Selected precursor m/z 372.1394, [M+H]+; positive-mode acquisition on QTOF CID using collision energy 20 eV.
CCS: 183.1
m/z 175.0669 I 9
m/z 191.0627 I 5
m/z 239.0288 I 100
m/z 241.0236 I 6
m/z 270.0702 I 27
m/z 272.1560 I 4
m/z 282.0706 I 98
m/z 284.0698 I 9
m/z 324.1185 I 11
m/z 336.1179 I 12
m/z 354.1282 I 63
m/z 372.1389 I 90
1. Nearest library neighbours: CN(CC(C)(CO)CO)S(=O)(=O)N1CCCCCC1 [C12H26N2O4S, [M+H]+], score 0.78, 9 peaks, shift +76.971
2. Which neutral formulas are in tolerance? C16H22FN3O4S (+1.7 ppm), C27H17NO (+3.0 ppm), C16H25N3O3S2 (-4.3 ppm); 94 CHNOPSFCl formulas within 10 ppm
3. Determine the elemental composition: C16H22FN3O4S
4. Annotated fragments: 354.1282 C16H21FN3O3S+, 336.1179 C16H19FN3O2S+, 282.0706 C12H13FN3O2S+, 270.0702 C11H13FN3O2S+, 239.0288 C10H8FN2O2S+
5. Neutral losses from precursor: H2O (water) to 354.1282, H4O2 (two waters) to 336.1179
6. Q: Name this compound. 2-methyl-2-{[N-methyl-3-fluoro-4-(4-methyl-1H-pyrazol-1-yl)benzenesulfonamido]methyl}propane-1,3-diol
7. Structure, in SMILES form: Cc1cnn(-c2ccc(S(=O)(=O)N(C)CC(C)(CO)CO)cc2F)c1
